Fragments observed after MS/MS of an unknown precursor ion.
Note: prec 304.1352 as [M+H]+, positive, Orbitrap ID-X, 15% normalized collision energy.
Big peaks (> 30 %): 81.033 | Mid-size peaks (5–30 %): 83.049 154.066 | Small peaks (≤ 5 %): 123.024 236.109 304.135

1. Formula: C17H18FNO3
2. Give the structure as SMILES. c1ccc(C(=O)N(Cc2ccco2)C2CCOCC2)c(F)c1
